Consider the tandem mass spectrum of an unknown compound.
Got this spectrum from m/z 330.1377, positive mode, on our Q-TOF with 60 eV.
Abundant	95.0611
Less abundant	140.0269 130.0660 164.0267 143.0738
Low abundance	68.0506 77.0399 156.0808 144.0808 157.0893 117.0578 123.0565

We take [M+H]+, so the intact neutral weighs 330.1377 - 1.0073 = 329.1304 Da.
Accurate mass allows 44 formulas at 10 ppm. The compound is C18H20ClN3O (+2.8 ppm, 10 rings plus double bonds).
How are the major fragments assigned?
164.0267 C9H7ClN+, loss of C9H14N2O
143.0738 C10H9N+, loss of C8H12ClN2O
140.0269 C7H7ClN+, loss of C11H14N2O
130.0660 C9H8N+, loss of C9H13ClN2O
95.0611 C5H7N2+, loss of C13H14ClNO
Here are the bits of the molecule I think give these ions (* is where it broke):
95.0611 *Cc1cnn(C)c1
The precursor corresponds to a C18H20ClN3O species with structure Cn1cc(CC(=O)N2CC3(CCCC3)c3cccc(Cl)c32)cn1.
